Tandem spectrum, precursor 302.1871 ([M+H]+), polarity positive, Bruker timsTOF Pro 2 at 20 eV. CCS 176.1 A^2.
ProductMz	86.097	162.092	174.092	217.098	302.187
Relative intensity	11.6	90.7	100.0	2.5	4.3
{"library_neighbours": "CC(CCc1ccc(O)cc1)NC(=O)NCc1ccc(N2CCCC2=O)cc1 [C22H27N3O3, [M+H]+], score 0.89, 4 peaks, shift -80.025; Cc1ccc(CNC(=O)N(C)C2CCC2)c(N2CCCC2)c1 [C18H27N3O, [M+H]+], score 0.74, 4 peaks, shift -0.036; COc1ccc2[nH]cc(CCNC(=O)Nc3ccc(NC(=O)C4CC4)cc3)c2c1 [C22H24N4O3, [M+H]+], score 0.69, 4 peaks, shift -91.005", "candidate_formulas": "C10H23N9S (+0.4 ppm), C12H26F3N3S (-0.4 ppm), C17H23N3O2 (+2.6 ppm); 15 CHNOPSFCl formulas within 10 ppm", "formula": "C17H23N3O2", "groups": "lactam; urea; benzene ring", "smiles": "O=C(NCc1ccc(N2CCCC2=O)cc1)NC1CCCC1"}
